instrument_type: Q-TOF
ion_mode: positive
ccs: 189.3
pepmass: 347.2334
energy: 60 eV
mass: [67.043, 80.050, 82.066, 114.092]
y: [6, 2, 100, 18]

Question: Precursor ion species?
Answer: [M+H]+
Question: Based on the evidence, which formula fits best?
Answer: C20H30N2O3
Question: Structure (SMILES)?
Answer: COC1CC(C(=O)N2CCC(O)(Cc3cccc(C)c3)CC2)N(C)C1
